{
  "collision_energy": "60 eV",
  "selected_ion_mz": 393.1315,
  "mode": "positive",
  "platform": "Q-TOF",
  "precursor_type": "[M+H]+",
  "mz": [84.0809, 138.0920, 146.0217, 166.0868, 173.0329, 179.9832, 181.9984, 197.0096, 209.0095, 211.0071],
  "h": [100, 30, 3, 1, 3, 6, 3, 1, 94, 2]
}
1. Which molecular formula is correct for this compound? C16H20ClF3N4O2
2. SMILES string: FC(F)(F)c1cnc(NCCC(=O)N2CCCCC2C(=O)NC)c(Cl)c1
